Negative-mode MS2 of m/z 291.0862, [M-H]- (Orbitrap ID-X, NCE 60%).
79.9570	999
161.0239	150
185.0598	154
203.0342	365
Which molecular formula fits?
C15H16O6
Which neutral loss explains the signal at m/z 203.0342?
C4H8O2
NPClassifier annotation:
Shikimates and Phenylpropanoids; Coumarins
Proposed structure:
COc1cc(O)c2c(c1)C1=CC(O)C(O)CC1(C)OC2=O
Identify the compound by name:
Altenuene
Which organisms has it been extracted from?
Alternaria alternata, Alternaria tenuis, Alternaria mali
